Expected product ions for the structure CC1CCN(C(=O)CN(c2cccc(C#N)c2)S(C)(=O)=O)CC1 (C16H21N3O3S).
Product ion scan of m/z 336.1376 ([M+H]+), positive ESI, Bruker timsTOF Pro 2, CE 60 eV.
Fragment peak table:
77.039: 5 <C6H5+> / 102.034: 10 <C7H4N+> / 104.050: 16 <C7H6N+> / 128.107: 4 <C7H14NO+> / 129.045: 3 <C8H5N2+> / 130.046: 2 / 131.061: 100 <C8H7N2+>
CCS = 176.5
